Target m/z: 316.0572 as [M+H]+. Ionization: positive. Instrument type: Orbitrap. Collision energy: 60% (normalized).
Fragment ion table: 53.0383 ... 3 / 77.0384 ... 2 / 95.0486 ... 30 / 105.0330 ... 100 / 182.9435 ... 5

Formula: C15H13N3OS2
Smiles: Cc1sc(NC(=S)NC(=O)c2ccccc2)c(C#N)c1C
Name: N-benzoyl-N'-(3-cyano-4,5-dimethyl-2-thienyl)thiourea
